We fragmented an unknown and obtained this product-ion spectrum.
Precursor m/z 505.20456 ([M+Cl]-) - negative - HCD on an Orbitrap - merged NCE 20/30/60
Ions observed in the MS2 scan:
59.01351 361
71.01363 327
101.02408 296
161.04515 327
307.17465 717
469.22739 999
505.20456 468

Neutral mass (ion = [M+Cl]-): 505.20456 - 34.9694 = 470.2352 Da.
Only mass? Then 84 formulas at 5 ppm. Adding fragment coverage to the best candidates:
C19H33F3N4O6 -0.1 ppm, 100%
C17H30N10O6 +0.4 ppm, 100%
C21H39FO8S +0.4 ppm, 100%
C17H38N6O5S2 +1.4 ppm, 100%
C20H38O12 -2.5 ppm, 100%
Equal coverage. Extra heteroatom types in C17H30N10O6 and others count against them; C20H38O12 stands (-2.5 ppm, RDBE 2).
Fragment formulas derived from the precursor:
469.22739 C20H37O12-, loss of hydrogen chloride (ClH)
307.17465 C14H27O7-, loss of C6H11ClO5
161.04515 C6H9O5-, loss of C14H29ClO7
71.01363 C3H3O2-, loss of C17H35ClO10
59.01351 C2H3O2-, loss of C18H35ClO10; acetate or sugar cross-ring ion
Taken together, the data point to CC(C)CCC(O)CCOC1OC(CO)C(O)C(O)C1OC1OC(CO)C(O)C(O)C1O (C20H38O12).
